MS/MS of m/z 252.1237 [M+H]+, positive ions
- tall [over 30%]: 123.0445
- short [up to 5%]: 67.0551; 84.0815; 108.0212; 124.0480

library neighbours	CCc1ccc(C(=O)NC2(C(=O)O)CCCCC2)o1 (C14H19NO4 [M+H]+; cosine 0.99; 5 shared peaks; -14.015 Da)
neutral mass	251.1158
candidate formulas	C13H17NO4 (+2.7 ppm), C8H18ClN5O2 (+6.1 ppm), C7H18N5O3P (+6.8 ppm), C14H18FNS (+8.1 ppm); 10 CHNOPSFCl formulas within 10 ppm
formula	C13H17NO4
precursor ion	C13H18NO4+
fragments	123.0445 C7H7O2+
smiles	O=C(c1ccc(CC)o1)N1CCCC(C(=O)O)C1
instrument	Bruker timsTOF Pro 2
collision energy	40 eV
ccs	155.5
